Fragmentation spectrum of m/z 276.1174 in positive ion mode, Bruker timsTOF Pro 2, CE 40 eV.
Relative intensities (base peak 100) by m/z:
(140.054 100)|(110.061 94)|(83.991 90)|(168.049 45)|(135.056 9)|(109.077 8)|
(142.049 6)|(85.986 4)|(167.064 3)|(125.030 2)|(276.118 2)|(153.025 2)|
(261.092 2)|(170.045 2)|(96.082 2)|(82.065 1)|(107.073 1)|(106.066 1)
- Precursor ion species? [M+H]+
- What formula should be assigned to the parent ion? C14H18N3OS+
- Label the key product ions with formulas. 168.049 C8H10NOS+, 140.054 C7H10NS+, 135.056 C7H7N2O+, 109.077 C6H9N2+, 83.991 C3H2NS+
- The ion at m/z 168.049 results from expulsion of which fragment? C6H8N2
- Assigned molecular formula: C14H17N3OS
- What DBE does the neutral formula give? 8
- Which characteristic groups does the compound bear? amide; pyridine; thiazole
- SMILES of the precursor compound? CC(C)(C)c1ncc(C(=O)Nc2ccnc(C)c2)s1
- Known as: 2-tert-butyl-N-(2-methylpyridin-4-yl)-1,3-thiazole-5-carboxamide
